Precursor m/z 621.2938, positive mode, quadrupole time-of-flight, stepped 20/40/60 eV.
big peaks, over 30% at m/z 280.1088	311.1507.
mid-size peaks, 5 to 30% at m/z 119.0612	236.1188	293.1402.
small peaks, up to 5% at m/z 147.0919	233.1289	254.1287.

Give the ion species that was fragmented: [2M+H]+
Mass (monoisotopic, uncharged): 310.1430
Any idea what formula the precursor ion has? C34H37N8O4+
Assigned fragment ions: 311.1507 C17H19N4O2+, 293.1402 C17H17N4O+, 280.1088 C16H14N3O2+, 236.1188 C15H14N3+, 147.0919 C9H11N2+, 119.0612 C7H7N2+
Give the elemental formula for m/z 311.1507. C17H19N4O2+
Which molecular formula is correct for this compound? C17H18N4O2
Ring/double-bond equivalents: 11
Functional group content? amide, benzene ring, pyrimidine
Q: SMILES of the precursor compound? c1(NC(=O)c2ccnc(C3CC3)n2)cc(C(=O)NC)ccc1C
Name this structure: 2-cyclopropyl-N-[2-methyl-5-(methylcarbamoyl)phenyl]pyrimidine-4-carboxamide
